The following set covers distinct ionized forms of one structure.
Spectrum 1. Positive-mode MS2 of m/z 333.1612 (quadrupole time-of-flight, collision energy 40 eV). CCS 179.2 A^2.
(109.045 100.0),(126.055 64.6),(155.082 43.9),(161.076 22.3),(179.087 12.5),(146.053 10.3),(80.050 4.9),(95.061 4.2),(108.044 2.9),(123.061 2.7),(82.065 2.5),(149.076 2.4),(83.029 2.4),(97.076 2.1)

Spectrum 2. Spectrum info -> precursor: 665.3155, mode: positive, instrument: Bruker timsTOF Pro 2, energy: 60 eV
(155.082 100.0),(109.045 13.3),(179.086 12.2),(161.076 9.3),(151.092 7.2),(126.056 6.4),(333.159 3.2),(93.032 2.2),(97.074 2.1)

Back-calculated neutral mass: 332.1539 from 333.1612 as [M+H]+, 332.1541 from 665.3155 as [2M+H]+.
Neutral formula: C18H21FN2O3
Note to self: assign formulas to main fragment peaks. from the [M+H]+ precursor, 179.087 C11H12FO+, 161.076 C11H10F+, 155.082 C7H11N2O2+, 126.055 C6H8NO2+, 109.045 C7H6F+
Tentative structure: CC(CC(=O)N1CC(c2cc(CO)on2)C1)Cc1cccc(F)c1
Assigned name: 4-(3-fluorophenyl)-1-{3-[5-(hydroxymethyl)-1,2-oxazol-3-yl]azetidin-1-yl}-3-methylbutan-1-one
